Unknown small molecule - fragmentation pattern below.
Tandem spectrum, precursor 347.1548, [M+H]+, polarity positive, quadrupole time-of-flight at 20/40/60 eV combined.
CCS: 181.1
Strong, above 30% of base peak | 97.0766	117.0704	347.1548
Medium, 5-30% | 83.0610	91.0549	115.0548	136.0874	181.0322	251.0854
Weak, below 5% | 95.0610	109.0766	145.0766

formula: C17H22N4O2S
groups: secondary amine, sulfonamide, benzene ring, piperazine, imidazole
smiles: Cn1ccnc1C1CNCCN1S(=O)(=O)c1ccc2c(c1)CCC2
